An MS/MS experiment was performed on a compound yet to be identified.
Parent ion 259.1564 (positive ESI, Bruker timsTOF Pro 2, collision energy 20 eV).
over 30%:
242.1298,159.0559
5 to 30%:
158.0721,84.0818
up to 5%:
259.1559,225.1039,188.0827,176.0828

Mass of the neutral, [M+H]+ basis: 259.1564 - 1.0073 = 258.1491 Da
For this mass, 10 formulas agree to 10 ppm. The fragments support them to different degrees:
C6H20ClFN8 +3.0 ppm, 87%
C14H18N4O +4.1 ppm, 93%
C14H26S2 +5.9 ppm, 0%
C13H22O5 +9.3 ppm, 0%
Fragments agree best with C14H18N4O, which has 8 rings plus double bonds and a +4.1 ppm error.
MS2 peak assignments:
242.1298 C14H16N3O+, loss of ammonia (H3N)
159.0559 C9H7N2O+, loss of C5H12N2
158.0721 C9H8N3+, loss of C5H11NO
84.0818 C5H10N+, loss of C9H9N3O
Here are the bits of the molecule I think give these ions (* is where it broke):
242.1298 *CC(NC(=O)c1n[nH]c2ccc(C)cc12)C1CC1
159.0559 *C(=O)c1n[nH]c2ccc(C)cc12
84.0818 *C(CN)C1CC1
Answer: C14H18N4O, Cc1ccc2[nH]nc(C(=O)NC(CN)C3CC3)c2c1
